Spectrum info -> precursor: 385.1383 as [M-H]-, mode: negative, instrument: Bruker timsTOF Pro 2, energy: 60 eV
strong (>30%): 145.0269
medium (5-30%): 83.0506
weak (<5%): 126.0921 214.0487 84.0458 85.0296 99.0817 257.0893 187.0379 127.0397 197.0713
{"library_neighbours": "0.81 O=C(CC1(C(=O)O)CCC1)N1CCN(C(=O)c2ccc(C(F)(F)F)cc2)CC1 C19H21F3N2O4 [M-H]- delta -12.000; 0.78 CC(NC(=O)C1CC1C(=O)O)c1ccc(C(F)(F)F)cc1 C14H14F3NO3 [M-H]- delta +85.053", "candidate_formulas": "C18H21F3N2O4 (+0.6 ppm), C13H25ClF2N6OS (-2.9 ppm), C17H19FN8S (+4.8 ppm); 119 CHNOPSFCl formulas within 10 ppm", "formula": "C18H21F3N2O4", "fragments": "145.0269 C7H4F3-, 126.0921 C7H12NO-, 83.0506 C5H7O-", "groups": "carboxylic acid; amide; benzene ring; piperazine; trifluoromethyl", "smiles": "CC(CC(=O)O)CC(=O)N1CCN(C(=O)c2ccc(C(F)(F)F)cc2)CC1"}
